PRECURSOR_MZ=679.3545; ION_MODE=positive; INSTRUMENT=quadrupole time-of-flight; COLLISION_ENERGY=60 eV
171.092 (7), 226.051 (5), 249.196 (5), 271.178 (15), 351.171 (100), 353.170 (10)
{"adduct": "[2M+Na]+", "formula": "C16H28N2O3S", "rdbe": "4", "smiles": "C1C2CCCCC2CN1C(=O)NC1CCCC(S(C)(=O)=O)C1"}
